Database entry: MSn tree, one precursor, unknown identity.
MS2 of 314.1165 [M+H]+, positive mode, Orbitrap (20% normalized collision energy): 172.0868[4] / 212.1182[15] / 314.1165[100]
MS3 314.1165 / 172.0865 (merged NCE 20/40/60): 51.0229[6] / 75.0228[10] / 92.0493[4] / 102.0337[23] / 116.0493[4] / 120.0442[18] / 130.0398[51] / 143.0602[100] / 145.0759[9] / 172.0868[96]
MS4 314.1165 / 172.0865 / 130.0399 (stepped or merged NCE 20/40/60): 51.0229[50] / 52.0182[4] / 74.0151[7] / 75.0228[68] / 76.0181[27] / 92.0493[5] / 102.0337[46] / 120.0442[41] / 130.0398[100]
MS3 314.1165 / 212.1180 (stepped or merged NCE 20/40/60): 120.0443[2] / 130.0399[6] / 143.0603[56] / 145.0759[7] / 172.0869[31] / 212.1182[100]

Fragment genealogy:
C16H17ClN5+, minus C6H7ClN2 gives C10H10N3+, minus C3H6 gives C7H4N3+
C16H17ClN5+, minus C3H3ClN2 gives C13H14N3+
Elemental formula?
C16H16ClN5
Deduced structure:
Cc1nc2ccccc2nc1N1CC(Cn2cc(Cl)cn2)C1
